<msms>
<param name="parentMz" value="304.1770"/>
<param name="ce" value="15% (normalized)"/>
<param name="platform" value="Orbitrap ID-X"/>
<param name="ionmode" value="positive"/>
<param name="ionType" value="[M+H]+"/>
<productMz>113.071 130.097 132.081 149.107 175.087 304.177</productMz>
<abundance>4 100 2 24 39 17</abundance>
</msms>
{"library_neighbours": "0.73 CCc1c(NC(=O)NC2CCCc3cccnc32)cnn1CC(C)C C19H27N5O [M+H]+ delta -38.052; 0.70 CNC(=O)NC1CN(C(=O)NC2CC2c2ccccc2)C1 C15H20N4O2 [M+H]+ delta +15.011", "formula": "C15H21N5O2", "precursor_ion": "C15H22N5O2+", "rdbe": "8", "smiles": "O=C(NCCN1CCNC1=O)NC1CCCc2cccnc21"}
